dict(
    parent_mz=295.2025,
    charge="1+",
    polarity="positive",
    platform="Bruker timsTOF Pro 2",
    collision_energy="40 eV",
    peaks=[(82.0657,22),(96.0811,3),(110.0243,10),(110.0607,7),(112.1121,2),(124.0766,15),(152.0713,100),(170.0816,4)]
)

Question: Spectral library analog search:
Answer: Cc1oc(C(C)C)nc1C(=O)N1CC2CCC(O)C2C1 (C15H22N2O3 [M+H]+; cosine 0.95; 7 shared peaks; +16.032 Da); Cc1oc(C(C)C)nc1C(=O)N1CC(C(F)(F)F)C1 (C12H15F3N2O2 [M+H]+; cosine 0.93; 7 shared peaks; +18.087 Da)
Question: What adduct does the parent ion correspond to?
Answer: [M+H]+
Question: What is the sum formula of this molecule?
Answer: C16H26N2O3
Question: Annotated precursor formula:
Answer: C16H27N2O3+
Question: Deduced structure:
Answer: COC1CCN(C(=O)c2nc(C(C)C)oc2C)CC1(C)C
